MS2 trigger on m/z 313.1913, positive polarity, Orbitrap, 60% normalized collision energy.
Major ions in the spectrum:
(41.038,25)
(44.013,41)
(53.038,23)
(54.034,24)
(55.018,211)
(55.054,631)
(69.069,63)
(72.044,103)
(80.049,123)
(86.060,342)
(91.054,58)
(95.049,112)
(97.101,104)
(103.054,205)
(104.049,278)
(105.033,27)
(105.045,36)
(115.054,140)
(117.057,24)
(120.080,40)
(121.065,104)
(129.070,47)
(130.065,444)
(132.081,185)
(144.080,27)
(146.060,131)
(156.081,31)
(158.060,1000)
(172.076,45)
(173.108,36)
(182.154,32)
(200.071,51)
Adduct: [M+H]+
Neutral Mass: 312.1838
Formula: C19H24N2O2
Smiles: O=C(CCc1conc1-c1ccccc1)NCC1CCCCC1
Name: N-(CYCLOHEXYLMETHYL)-3-(3-PHENYL-1,2-OXAZOL-4-YL)PROPANAMIDE
